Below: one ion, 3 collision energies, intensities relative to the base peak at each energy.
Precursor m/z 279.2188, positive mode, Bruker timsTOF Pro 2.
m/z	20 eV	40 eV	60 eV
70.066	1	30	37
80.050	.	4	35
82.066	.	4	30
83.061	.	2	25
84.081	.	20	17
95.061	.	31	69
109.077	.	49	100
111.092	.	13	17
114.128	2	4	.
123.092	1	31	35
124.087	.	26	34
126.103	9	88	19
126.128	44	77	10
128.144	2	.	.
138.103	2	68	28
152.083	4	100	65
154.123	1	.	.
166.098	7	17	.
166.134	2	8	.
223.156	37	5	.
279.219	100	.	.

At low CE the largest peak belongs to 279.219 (C15H27N4O+); by high CE, 109.077 (C6H9N2+) is largest.
ADDUCT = [M+H]+
FRAGMENTS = 223.156 C11H19N4O+; 166.098 C8H12N3O+; 152.083 C7H10N3O+; 138.103 C7H12N3+; 126.128 C8H16N+; 126.103 C6H12N3+; 124.087 C6H10N3+; 123.092 C7H11N2+
FORMULA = C15H26N4O
SMILES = Cc1nn(C)c(C)c1NC(=O)CN(CC(C)C)C1CC1
